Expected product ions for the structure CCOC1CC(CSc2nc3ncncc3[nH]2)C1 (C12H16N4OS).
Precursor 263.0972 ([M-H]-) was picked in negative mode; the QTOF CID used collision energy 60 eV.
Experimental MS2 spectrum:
- 90.010 12
- 92.025 20
- 95.979 64
- 117.020 14
- 119.036 28
- 121.981 13
- 122.989 100
- 148.992 45
- 150.000 83
- 151.008 19
CCS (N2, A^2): 166.1
